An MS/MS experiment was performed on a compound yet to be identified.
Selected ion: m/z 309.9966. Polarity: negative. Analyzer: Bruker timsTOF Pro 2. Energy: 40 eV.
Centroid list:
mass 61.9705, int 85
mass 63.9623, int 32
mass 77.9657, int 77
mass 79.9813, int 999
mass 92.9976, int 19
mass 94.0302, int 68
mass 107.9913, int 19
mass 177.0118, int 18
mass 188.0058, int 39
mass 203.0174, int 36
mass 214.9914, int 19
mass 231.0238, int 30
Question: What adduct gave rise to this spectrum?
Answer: [M-H]-
Question: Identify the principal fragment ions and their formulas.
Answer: 188.0058 C9H4N2OS-; 79.9813 H2NO2S-; 77.9657 NO2S-; 63.9623 O2S-; 61.9705 NOS-
Question: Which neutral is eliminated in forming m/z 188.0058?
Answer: C2H4NO3S
Question: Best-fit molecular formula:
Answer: C11H9N3O4S2
Question: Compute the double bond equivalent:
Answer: 9
Question: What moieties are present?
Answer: sulfonamide, furan, thiophene
Question: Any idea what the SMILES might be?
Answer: Cc1oc(-c2nc(-c3ccsc3)no2)cc1S(N)(=O)=O
